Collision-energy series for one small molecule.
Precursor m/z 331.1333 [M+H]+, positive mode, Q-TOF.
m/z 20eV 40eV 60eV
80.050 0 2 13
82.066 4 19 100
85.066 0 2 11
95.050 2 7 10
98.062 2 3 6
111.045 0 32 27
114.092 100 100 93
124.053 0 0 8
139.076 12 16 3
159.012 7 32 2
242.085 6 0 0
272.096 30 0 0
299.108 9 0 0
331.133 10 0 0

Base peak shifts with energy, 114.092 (C6H12NO+) first, then 82.066 (C5H8N+) at the top of the ramp.
1. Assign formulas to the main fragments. 272.096 C12H18NO4S+; 159.012 C6H7O3S+; 139.076 C8H11O2+; 114.092 C6H12NO+; 111.045 C6H7O2+; 85.066 C5H9O+; 82.066 C5H8N+; 80.050 C5H6N+
2. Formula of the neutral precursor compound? C14H22N2O5S
3. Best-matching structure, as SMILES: CNC(=O)C1(COC)CCCN1S(=O)(=O)c1cc(C)oc1C
